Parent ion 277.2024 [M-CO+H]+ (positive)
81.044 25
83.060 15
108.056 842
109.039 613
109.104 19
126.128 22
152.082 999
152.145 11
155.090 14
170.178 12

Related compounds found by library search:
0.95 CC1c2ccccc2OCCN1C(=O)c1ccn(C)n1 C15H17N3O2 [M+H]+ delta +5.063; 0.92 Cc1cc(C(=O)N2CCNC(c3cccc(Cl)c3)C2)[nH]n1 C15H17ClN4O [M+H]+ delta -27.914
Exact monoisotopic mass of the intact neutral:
304.1899
Molecular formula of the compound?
C16H24N4O2
Which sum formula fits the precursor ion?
C15H25N4O+
Annotated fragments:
152.082 C7H10N3O+; 109.039 C5H5N2O+; 108.056 C5H6N3+
Neutral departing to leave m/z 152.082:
C8H15N
Ring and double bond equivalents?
7
Structure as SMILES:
Cc1nc(C(=O)N2CCNC(=O)C2CC2CCCCC2)c[nH]1
MS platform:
Bruker timsTOF Pro 2
Energy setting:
40 eV
CCS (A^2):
174.2
